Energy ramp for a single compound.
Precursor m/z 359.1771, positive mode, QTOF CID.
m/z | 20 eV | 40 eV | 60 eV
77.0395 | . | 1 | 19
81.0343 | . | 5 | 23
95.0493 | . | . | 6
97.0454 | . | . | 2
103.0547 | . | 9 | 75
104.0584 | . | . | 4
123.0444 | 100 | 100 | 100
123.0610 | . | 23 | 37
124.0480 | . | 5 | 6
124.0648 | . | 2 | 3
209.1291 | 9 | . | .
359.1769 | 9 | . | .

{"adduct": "[M+H]+", "fragments": "123.0610 C8H8F+; 123.0444 C7H7O2+; 103.0547 C8H7+", "formula": "C20H23FN2O3", "smiles": "Cc1cc(C(=O)N2CCN(C(=O)C(C)c3ccccc3F)CC2)c(C)o1", "name": "1-[4-(2,5-dimethylfuran-3-carbonyl)piperazin-1-yl]-2-(2-fluorophenyl)propan-1-one"}
